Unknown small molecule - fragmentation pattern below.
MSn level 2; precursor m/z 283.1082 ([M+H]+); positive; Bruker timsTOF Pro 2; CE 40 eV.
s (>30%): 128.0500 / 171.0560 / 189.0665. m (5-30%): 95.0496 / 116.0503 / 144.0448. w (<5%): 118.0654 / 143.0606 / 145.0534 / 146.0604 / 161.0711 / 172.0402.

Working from [M+H]+: M = 283.1082 - 1.0073 = 282.1009 Da.
Neutral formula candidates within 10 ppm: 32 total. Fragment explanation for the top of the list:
C9H14N8OS -0.7 ppm, 100%
C7H16FN6O3P +1.3 ppm, 100%
C16H14N2O3 +1.7 ppm, 100%
C10H15N6O2P +5.4 ppm, 100%
C9H11FN8O2 +7.2 ppm, 100%
Rather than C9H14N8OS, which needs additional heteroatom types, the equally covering C16H14N2O3 is selected (+1.7 ppm, RDBE 11).
Consistent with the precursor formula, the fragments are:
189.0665 C10H9N2O2+, loss of C6H6O
171.0560 C10H7N2O+, loss of C6H8O2
146.0604 C9H8NO+, loss of C7H7NO2
144.0448 C9H6NO+, loss of C7H9NO2
128.0500 C9H6N+, loss of C7H9NO3
116.0503 C8H6N+, loss of C8H9NO3
95.0496 C6H7O+, loss of C10H8N2O2
What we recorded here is N-[1-(furan-2-yl)ethyl]-2-hydroxyquinoline-4-carboxamide, with formula C16H14N2O3 and SMILES CC(NC(=O)c1cc(O)nc2ccccc12)c1ccco1.
